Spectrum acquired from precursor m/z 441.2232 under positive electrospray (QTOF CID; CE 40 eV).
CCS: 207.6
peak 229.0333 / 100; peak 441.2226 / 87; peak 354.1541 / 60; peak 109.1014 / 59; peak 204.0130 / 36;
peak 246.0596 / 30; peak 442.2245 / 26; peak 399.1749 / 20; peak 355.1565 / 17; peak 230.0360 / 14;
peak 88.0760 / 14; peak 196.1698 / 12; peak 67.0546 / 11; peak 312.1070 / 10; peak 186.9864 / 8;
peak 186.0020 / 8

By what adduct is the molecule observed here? [M+H]+
Candidate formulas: C14H29F5N6O4 (-2.5 ppm), C22H33FN2O4S (+3.2 ppm), C25H30ClFN4 (+3.7 ppm), C16H33ClF4N4O3 (-4.1 ppm), C17H31F3N6O2S (-5.0 ppm); 133 CHNOPSFCl formulas within 10 ppm
What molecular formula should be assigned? C22H33FN2O4S
Which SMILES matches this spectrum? CC(C)S(=O)(=O)c1ccc(F)c(C(=O)NCC2(CN3CCOCC3)CCCCC2)c1
